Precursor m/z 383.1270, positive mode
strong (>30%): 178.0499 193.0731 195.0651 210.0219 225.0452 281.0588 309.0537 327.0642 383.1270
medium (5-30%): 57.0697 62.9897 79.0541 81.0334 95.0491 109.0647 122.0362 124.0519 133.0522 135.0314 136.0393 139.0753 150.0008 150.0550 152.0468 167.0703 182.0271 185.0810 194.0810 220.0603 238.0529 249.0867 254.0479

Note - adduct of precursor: [M+H]+
Molecular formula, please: C17H22N2O6S
Determine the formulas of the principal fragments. 327.0642 C13H15N2O6S+; 309.0537 C13H13N2O5S+; 281.0588 C12H13N2O4S+; 152.0468 C8H8O3+; 139.0753 C8H11O2+
Any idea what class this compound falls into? Anisoles
Which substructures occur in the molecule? ester, methoxy, thioether, benzene ring
Structure, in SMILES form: CCCCOC(=O)CSc1nnc(-c2cc(OC)c(OC)c(OC)c2)o1
Name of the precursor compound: butyl {[5-(3,4,5-trimethoxyphenyl)-1,3,4-oxadiazol-2-yl]sulfanyl}acetate
Instrument: Orbitrap ID-X
Energy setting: merged NCE 20/30/60
